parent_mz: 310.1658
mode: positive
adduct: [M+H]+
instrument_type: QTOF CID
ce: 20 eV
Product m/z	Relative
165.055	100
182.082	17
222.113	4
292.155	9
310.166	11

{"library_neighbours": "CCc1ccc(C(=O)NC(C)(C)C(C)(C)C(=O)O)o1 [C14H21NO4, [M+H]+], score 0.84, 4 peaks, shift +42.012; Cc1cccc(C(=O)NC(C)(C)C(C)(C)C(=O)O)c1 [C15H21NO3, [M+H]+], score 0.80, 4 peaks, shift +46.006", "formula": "C16H23NO5", "fragments": "292.155 C16H22NO4+, 222.113 C12H16NO3+, 182.082 C9H12NO3+, 165.055 C9H9O3+", "neutral_losses": "H2O (water) to 292.155", "rdbe": "6", "smiles": "COc1cccc(C(=O)NC(C)(C)C(C)(C)C(=O)O)c1OC"}
